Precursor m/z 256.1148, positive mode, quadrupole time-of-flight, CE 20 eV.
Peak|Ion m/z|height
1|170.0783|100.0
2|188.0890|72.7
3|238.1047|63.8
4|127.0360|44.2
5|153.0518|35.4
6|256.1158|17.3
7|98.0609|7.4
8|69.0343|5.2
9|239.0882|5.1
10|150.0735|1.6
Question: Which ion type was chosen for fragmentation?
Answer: [M+H]+
Question: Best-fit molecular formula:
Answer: C13H15F2NO2
Question: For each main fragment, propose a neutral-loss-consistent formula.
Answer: 238.1047 C13H14F2NO+; 188.0890 C9H12F2NO+; 170.0783 C9H10F2N+; 153.0518 C9H7F2+; 127.0360 C7H5F2+
Question: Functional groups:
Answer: amide; alcohol; benzene ring; aryl fluoride
Question: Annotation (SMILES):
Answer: O=C(NCC(O)Cc1ccc(F)cc1F)C1CC1
